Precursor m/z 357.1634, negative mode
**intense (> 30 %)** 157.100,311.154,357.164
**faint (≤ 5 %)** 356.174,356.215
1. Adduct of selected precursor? [M+HCOO]-
2. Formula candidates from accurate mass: C16H22F2N2O2 (+0.8 ppm), C15H27ClF2O2 (-5.0 ppm), C11H25FN4O3S (+6.6 ppm); 28 CHNOPSFCl formulas within 10 ppm
3. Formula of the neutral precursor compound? C16H22F2N2O2
4. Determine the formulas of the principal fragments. 157.100 C7H13N2O2-
5. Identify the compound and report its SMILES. CC(CNC(=O)NC1CCC(O)CC1)c1ccc(F)c(F)c1
6. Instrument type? Bruker timsTOF Pro 2
7. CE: 20 eV
8. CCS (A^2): 186.6
